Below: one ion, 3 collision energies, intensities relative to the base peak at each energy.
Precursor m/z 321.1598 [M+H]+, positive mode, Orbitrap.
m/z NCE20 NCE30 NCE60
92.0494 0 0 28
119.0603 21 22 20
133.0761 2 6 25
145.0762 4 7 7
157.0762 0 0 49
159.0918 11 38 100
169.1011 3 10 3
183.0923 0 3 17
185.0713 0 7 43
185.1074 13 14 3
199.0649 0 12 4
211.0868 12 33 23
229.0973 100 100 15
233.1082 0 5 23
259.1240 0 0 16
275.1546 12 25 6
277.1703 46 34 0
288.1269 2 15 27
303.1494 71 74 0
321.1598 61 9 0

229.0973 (C13H13N2O2+) is most intense at low collision energy but is overtaken by 159.0918 (C10H11N2+) at high collision energy.
{"fragments": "303.1494 C20H19N2O+; 288.1269 C19H16N2O+; 277.1703 C19H21N2+; 275.1546 C19H19N2+; 259.1240 C18H15N2+; 233.1082 C16H13N2+; 229.0973 C13H13N2O2+; 211.0868 C13H11N2O+", "formula": "C20H20N2O2", "smiles": "Cc1ccc(C2Nc3ccccc3NC3=C2C(=O)OC(C)C3)cc1"}
